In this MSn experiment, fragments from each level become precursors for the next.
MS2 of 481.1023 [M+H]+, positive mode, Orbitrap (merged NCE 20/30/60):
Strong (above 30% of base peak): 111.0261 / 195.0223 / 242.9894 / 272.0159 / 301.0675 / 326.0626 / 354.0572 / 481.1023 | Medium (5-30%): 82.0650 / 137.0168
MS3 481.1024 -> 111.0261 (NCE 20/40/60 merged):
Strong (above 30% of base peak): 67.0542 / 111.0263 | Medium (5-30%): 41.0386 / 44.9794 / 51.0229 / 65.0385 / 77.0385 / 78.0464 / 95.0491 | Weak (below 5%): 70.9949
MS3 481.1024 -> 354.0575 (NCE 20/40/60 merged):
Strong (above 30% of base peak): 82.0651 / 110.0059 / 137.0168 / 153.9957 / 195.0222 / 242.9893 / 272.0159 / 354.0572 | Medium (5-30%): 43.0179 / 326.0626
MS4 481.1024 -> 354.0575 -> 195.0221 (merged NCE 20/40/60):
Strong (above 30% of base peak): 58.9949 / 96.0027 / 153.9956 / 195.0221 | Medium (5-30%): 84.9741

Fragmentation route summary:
C20H25N4O4S3+ -(C14H18N4O4S2)-> C6H7S+
C20H25N4O4S3+ -(C6H9NS)-> C14H16N3O4S2+
Anyone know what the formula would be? C20H24N4O4S3
Compound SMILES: Cc1nc(-c2cc(S(=O)(=O)N3CCC(C(=O)NCCc4cccs4)CC3)c(C)s2)no1
